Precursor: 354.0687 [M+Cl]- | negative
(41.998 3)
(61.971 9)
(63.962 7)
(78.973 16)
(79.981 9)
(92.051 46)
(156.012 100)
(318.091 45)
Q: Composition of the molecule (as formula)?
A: C15H17N3O3S
Q: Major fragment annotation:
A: 318.091 C15H16N3O3S-; 156.012 C6H6NO2S-; 92.051 C6H6N-
Q: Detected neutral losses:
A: ClH (hydrogen chloride) to 318.091
Q: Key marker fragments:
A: 41.998 = cyanate
Q: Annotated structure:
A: Cc1ccc(C(=O)NCCNS(=O)(=O)c2ccccc2)cn1
Q: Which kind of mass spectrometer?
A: Orbitrap ID-X, MSn scans merged into one pseudo-MS2
Q: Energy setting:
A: merged NCE 15/20/40/60
